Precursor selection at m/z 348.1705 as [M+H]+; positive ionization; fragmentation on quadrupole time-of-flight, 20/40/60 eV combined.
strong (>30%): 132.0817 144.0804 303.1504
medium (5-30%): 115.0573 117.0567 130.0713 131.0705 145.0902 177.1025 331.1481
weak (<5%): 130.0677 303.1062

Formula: C21H21N3O2. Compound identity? (3S)-2-[2-(7-methyl-1H-indol-3-yl)acetyl]-1,2,3,4-tetrahydroisoquinoline-3-carboxamide. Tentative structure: Cc1cccc2c(CC(=O)N3Cc4ccccc4CC3C(N)=O)c[nH]c12.
